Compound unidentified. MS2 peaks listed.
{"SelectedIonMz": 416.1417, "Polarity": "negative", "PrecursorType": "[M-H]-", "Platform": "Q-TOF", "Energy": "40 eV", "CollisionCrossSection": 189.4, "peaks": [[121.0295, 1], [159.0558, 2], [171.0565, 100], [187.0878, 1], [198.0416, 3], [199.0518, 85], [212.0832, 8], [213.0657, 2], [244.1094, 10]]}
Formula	C21H21F2N3O4
Name	N-{[4-(difluoromethoxy)-3-methoxyphenyl]methyl}-N-methyl-3-(4-oxo-3,4-dihydroquinazolin-2-yl)propanamide
Smiles	c1(OC)cc(CN(C)C(=O)CCc2nc3ccccc3c(=O)[nH]2)ccc1OC(F)F
